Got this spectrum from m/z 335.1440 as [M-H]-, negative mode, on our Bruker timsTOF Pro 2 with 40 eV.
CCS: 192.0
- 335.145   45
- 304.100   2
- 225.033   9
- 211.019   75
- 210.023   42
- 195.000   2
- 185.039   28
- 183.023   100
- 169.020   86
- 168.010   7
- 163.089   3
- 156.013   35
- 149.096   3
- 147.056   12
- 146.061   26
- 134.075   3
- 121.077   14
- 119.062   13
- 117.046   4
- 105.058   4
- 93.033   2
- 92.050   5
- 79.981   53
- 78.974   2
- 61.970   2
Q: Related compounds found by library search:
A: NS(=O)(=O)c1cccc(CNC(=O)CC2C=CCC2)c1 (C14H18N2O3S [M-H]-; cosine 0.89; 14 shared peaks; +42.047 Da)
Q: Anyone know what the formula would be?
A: C17H24N2O3S
Q: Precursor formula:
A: C17H23N2O3S-
Q: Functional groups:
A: amide; sulfonamide; benzene ring
Q: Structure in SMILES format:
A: CC(C)=CC1C(C(=O)NCc2cccc(S(N)(=O)=O)c2)C1(C)C
